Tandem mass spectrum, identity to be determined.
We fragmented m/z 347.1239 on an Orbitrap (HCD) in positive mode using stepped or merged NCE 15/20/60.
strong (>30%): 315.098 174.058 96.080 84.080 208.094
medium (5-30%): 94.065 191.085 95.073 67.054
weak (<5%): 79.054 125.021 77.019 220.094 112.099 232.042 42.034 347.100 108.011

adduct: [M+H]+
neutral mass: 346.1174
precursor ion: C12H22F3N2O4S+
fragments: 315.098 C11H18F3N2O3S+; 174.058 C7H12NO2S+; 96.080 C6H10N+
formula: C12H21F3N2O4S
rdbe: 2
smiles: COC1(CNC(=O)CCC(F)(F)F)CCN(S(C)(=O)=O)CC1
